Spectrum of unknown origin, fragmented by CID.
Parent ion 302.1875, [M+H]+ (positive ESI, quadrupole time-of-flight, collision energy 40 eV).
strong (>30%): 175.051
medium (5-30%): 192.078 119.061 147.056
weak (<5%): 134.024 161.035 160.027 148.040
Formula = C17H23N3O2
Smiles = Cn1cc(-c2ccoc2C(=O)NC2CCCCC2(C)C)cn1
